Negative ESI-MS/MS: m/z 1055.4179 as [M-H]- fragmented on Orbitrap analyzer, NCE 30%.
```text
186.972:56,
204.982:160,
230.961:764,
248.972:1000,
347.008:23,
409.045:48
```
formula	C52H74Cl2O18
class	Phenylpropanoids and polyketides > Macrolides and analogues
np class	Polyketides; Macrolides
smiles	CCc1c(Cl)c(O)c(Cl)c(O)c1C(=O)OC1C(C)OC(OCC2=CC=CCC(O)C(C)=CC(CC)C(OC3OC(C)(C)C(OC(=O)C(C)C)C(O)C3O)C(C)=CC(C)=CCC(C(C)O)OC2=O)C(OC)C1O
name	Fidaxomicin
main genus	Dactylosporangium
